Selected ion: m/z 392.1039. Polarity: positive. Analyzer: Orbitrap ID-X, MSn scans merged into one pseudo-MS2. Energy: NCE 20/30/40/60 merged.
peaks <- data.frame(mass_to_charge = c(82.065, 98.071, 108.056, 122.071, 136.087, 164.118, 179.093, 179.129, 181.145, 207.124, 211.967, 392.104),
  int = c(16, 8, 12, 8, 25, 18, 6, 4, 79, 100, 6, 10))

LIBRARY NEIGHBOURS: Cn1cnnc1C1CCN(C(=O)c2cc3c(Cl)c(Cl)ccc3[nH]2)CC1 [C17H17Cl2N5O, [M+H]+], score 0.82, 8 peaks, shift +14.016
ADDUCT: [M+H]+
CANDIDATE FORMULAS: C18H19Cl2N5O (-0.1 ppm), C14H24Cl2FNO6 (+0.4 ppm), C10H19F2N5O7S (-1.8 ppm), C13H21N5O5S2 (-4.6 ppm), C18H21ClF3NOS (-4.7 ppm); 83 CHNOPSFCl formulas within 5 ppm
FORMULA: C18H19Cl2N5O
PRECURSOR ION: C18H20Cl2N5O+
SMILES: CCn1cnnc1C1CCN(C(=O)c2cc3c(Cl)c(Cl)ccc3[nH]2)CC1
NAME: 4,5-dichloro-2-[4-(4-ethyl-4H-1,2,4-triazol-3-yl)piperidine-1-carbonyl]-1H-indole
